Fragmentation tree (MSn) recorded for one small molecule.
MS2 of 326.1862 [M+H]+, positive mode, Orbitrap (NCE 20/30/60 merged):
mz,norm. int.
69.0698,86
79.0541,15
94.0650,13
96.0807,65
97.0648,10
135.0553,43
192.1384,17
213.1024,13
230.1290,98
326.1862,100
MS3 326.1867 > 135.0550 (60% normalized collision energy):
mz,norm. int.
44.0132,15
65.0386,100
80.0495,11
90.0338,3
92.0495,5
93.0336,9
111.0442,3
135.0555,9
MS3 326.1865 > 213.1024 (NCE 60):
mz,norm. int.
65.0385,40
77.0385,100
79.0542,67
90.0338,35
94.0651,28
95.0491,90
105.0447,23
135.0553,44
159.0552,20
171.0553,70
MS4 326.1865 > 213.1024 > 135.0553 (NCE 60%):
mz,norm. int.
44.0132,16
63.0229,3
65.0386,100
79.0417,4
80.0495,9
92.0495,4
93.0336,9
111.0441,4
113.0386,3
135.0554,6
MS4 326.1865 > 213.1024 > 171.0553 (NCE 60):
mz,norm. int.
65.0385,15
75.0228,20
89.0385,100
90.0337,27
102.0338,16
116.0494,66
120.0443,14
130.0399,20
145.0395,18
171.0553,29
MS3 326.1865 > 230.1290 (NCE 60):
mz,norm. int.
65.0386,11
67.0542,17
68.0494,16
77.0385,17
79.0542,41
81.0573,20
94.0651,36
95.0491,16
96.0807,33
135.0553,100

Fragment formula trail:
C19H24N3O2+ -(C12H17NO)-> C7H7N2O+
C19H24N3O2+ -(C6H11NO)-> C13H13N2O+ -(C6H6)-> C7H7N2O+
C19H24N3O2+ -(C6H11NO)-> C13H13N2O+ -(C3H6)-> C10H7N2O+
C19H24N3O2+ -(C6H8O)-> C13H16N3O+
Composition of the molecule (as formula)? C19H23N3O2. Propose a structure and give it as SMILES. O=C(C1CCCC1)N1CC2CCC2(Nc2nc3ccccc3o2)C1. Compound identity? N-{3-cyclopentanecarbonyl-3-azabicyclo[3.2.0]heptan-1-yl}-1,3-benzoxazol-2-amine.
